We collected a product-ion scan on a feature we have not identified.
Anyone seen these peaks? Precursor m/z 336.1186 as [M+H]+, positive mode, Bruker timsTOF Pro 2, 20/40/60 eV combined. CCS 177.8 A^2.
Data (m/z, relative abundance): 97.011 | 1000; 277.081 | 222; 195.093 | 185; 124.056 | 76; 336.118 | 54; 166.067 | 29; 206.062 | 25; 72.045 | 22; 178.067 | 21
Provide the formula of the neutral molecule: C16H18FN3O2S. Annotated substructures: amide, aniline nitrogen, benzene ring, thiophene, aryl fluoride. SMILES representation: NC(=O)CCN(CC(=O)NCc1cccs1)c1ccc(F)cc1.
